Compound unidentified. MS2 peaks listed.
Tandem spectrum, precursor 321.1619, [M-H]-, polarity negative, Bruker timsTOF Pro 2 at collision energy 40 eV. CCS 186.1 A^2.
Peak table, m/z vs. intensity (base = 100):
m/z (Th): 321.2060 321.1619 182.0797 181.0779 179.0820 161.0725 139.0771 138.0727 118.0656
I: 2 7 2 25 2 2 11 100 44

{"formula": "C17H23FN2O3", "smiles": "CN(C)c1ccc(C(=O)NC2(CC(=O)O)CCCCC2)c(F)c1"}
